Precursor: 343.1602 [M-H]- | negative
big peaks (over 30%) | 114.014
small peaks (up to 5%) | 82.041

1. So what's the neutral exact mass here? 344.1671
2. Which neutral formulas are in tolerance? C18H24N4OS (+1.1 ppm), C10H20N10O4 (+1.7 ppm), C11H21FN10S (+5.6 ppm), C18H21FN4O2 (+7.6 ppm); 49 CHNOPSFCl formulas within 10 ppm
3. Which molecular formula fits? C18H24N4OS
4. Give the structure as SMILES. Cc1nnc(SCCC(=O)NC(C)c2ccc3c(c2)CCCC3)[nH]1
5. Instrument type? Bruker timsTOF Pro 2
6. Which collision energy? 40 eV
7. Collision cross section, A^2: 188.1
